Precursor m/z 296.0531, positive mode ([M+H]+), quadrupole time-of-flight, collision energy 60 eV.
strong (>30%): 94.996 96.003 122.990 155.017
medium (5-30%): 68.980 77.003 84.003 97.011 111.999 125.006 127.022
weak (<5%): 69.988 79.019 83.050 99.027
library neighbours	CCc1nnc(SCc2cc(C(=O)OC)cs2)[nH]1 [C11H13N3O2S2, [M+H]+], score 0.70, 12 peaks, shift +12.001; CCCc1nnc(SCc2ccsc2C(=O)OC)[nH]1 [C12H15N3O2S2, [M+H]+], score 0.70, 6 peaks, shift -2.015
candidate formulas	C12H13N3O2S2 (+3.1 ppm), C11H15ClFNO3S (+4.4 ppm), C11H10ClN5O3 (-4.7 ppm), C7H13F3NO6P (+8.7 ppm), C13H14NO3PS (+8.9 ppm); 57 CHNOPSFCl formulas within 10 ppm
formula	C12H13N3O2S2
fragments	155.017 C7H7O2S+; 122.990 C6H3OS+; 94.996 C5H3S+
smiles	COC(=O)c1cc(CSc2nnc(C3CC3)[nH]2)cs1
